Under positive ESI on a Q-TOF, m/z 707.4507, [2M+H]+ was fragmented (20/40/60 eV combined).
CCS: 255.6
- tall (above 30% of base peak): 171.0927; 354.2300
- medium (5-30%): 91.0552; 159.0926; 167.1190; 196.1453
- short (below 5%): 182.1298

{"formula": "C20H27N5O", "smiles": "c1ccccc1Cn1cc(CNC(=O)N2CCC3(CCN(C)C3)C2)cn1", "name": "N-[(1-benzyl-1H-pyrazol-4-yl)methyl]-7-methyl-2,7-diazaspiro[4.4]nonane-2-carboxamide"}
